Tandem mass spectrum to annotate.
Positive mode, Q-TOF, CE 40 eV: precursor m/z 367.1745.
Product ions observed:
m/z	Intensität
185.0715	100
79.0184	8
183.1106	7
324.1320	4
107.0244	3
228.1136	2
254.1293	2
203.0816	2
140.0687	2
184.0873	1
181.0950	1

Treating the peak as [M+H]+ leaves a neutral of 367.1745 - 1.0073 = 366.1672 Da.
Formula: C18H21F3N4O, +1.3 ppm, RDBE 9 (one of 68 candidates at 10 ppm).
The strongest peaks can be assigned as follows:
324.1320 C16H17F3N3O+, loss of C2H5N
185.0715 C11H9N2O+, loss of C7H13F3N2
183.1106 C7H14F3N2+, loss of C11H8N2O
107.0244 C5H3N2O+, loss of C13H19F3N2
79.0184 C5H3O+, loss of C13H19F3N4
Proposed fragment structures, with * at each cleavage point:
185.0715 *C(=O)c1cc(Cc2ccccc2)n[nH]1
183.1106 *N1CCN(C(C)C(F)(F)F)CC1
107.0244 *Cc1cc(C(*)=O)[nH]n1
Match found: C18H21F3N4O / CC(N1CCN(C(=O)c2cc(Cc3ccccc3)n[nH]2)CC1)C(F)(F)F
